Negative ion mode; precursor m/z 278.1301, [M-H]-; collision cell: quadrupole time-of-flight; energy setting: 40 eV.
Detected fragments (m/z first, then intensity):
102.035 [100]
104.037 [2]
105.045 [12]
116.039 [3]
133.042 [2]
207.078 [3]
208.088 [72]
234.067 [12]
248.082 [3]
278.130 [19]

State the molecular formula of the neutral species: C17H17N3O
Fragmentation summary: 248.082 C15H10N3O-, 234.067 C14H8N3O-, 208.088 C13H10N3-, 116.039 C7H4N2-, 102.035 C7H4N-
Propose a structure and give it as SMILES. CCCC(=O)Nc1ccc(-n2ncc3ccccc32)cc1
Name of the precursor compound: N-[4-(1H-indazol-1-yl)phenyl]butanamide
